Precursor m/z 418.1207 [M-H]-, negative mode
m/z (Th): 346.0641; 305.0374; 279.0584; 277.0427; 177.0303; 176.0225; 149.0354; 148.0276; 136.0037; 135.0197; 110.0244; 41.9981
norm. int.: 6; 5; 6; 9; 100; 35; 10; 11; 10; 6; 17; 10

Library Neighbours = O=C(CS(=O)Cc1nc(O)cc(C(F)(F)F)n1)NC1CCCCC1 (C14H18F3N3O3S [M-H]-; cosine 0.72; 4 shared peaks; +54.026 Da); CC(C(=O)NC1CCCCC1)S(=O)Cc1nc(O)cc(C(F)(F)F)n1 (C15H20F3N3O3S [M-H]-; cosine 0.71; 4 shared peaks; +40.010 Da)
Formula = C20H19F2N3O5
Fragments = 277.0427 C13H7F2N2O3-, 177.0303 C8H5N2O3-, 176.0225 C8H4N2O3-, 149.0354 C7H5N2O2-, 148.0276 C7H4N2O2-, 136.0037 C6H2NO3-, 110.0244 C5H4NO2-, 41.9981 CNO-
Rdbe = 12
Class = Pyridinecarboxylic acids and derivatives
Name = Dolutegravir
Smiles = CC1CCOC2Cn3cc(C(=O)NCc4ccc(F)cc4F)c(=O)c(O)c3C(=O)N12
Instrument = Orbitrap ID-X
Collision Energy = NCE 60
